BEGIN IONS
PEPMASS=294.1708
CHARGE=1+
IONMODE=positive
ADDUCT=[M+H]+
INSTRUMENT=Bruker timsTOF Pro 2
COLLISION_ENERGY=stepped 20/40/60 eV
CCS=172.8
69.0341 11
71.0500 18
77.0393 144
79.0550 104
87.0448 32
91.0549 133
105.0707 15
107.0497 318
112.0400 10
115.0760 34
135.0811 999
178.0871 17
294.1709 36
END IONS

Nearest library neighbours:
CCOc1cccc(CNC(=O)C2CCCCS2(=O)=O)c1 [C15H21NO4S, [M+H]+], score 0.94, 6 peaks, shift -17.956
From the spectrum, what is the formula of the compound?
C16H23NO4
Elemental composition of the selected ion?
C16H24NO4+
For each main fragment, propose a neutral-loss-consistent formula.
135.0811 C9H11O+; 115.0760 C6H11O2+; 107.0497 C7H7O+; 91.0549 C7H7+; 87.0448 C4H7O2+; 79.0550 C6H7+; 77.0393 C6H5+
Deduced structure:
CCOc1cccc(CNC(=O)C2(OCC)CCOC2)c1
Identify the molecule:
3-ethoxy-N-[(3-ethoxyphenyl)methyl]oxolane-3-carboxamide
